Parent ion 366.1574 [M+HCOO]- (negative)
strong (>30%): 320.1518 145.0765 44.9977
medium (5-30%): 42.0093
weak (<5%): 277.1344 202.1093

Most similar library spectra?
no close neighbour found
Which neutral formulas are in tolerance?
C10H21ClFN9 (-0.2 ppm), C18H19N5O (+0.7 ppm), C15H28FNOS2 (-1.4 ppm); 14 CHNOPSFCl formulas within 5 ppm
Based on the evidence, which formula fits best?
C18H19N5O
Fragmentation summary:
320.1518 C18H18N5O-
Assigned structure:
C(=O)(Cc1ccccc1)NCc1nnnn1-c1ccc(C)c(C)c1
Which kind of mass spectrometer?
Orbitrap ID-X
Collision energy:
NCE 15/20/60 merged
